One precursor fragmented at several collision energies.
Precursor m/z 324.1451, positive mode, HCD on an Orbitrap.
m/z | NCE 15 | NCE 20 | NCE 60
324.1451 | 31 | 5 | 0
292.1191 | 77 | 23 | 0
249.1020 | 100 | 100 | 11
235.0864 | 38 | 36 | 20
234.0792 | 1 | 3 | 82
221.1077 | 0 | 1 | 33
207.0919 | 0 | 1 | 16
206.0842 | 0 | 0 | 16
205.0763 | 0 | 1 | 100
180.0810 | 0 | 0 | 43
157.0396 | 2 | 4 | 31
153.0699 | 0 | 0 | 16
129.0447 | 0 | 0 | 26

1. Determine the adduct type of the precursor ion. [M+H]+
2. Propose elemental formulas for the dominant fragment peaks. 292.1191 C16H14N5O+; 180.0810 C13H10N+
3. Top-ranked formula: C17H17N5O2
4. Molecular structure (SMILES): c1c(NC(=O)C(OC)c2ccccc2)cccc1-c1nnnn1C
